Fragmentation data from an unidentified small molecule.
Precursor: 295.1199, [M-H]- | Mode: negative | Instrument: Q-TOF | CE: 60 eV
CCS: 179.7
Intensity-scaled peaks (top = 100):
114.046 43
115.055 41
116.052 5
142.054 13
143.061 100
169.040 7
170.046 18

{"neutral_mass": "296.1273", "precursor_ion": "C16H15N4O2-", "fragments": "169.040 C10H5N2O-; 143.061 C9H7N2-; 142.054 C9H6N2-", "formula": "C16H16N4O2", "rdbe": "11", "groups": "amide; alcohol; nitrile; benzene ring; pyrrolidine; pyrazole", "smiles": "N#CCC1(O)CCN(C(=O)c2c[nH]nc2-c2ccccc2)C1"}
